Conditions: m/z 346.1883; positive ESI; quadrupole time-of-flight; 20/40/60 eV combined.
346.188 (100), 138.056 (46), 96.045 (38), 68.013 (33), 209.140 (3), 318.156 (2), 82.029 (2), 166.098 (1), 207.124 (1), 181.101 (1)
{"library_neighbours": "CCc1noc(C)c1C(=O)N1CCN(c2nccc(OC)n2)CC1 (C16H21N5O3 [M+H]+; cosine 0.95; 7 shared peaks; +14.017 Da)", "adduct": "[M+H]+", "formula": "C17H23N5O3", "fragments": "209.140 C10H17N4O+, 138.056 C7H8NO2+, 96.045 C5H6NO+, 68.013 C3H2NO+", "rdbe": "9", "groups": "amide; piperazine; pyrimidine", "name": "4-ethoxy-2-[4-(3-ethyl-5-methyl-1,2-oxazole-4-carbonyl)piperazin-1-yl]pyrimidine", "smiles": "CCOc1ccnc(N2CCN(C(=O)c3c(CC)noc3C)CC2)n1"}
